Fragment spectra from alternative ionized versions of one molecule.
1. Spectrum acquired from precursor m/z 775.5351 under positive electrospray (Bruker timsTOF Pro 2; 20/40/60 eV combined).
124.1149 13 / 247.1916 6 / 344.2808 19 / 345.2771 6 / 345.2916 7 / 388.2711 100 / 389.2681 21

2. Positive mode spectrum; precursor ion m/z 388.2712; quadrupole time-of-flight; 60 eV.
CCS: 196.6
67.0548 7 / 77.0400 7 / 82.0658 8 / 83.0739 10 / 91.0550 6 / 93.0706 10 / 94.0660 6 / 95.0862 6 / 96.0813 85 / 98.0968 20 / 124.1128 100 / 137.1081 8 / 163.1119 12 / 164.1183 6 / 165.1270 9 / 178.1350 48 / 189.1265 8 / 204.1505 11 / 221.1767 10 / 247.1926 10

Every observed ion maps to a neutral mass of 387.2639 from 775.5351 as [2M+H]+; 387.2639 from 388.2712 as [M+H]+.
Identify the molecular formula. C21H33N5O2. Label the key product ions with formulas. from the [2M+H]+ precursor, 388.2711 C21H34N5O2+, 344.2808 C20H34N5+, 247.1916 C14H23N4+. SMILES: C1CN(c2cc(C(C)(C)C)nc(C(=O)O)n2)CCN1C1CC2CCC(C1)N2C. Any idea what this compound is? 4-tert-butyl-6-(4-{8-methyl-8-azabicyclo[3.2.1]octan-3-yl}piperazin-1-yl)pyrimidine-2-carboxylic acid.
